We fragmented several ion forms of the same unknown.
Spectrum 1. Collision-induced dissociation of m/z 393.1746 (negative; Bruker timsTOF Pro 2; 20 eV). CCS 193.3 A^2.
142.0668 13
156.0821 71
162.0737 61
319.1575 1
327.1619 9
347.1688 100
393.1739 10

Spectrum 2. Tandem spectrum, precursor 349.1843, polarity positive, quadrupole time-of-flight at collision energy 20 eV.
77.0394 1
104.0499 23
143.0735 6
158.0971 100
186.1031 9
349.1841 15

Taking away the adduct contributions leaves 348.1764 from 393.1746 as [M+HCOO]-, 348.1770 from 349.1843 as [M+H]+.
Q: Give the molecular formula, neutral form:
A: C18H22F2N4O
Q: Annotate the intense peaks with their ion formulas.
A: from the [M+HCOO]- precursor, 347.1688 C18H21F2N4O-; 327.1619 C18H20FN4O-; 162.0737 C7H10F2NO-; 142.0668 C7H9FNO-
Q: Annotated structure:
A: CC(C)(NC(=O)C1CCCC(F)(F)C1)c1cn(-c2ccccc2)nn1
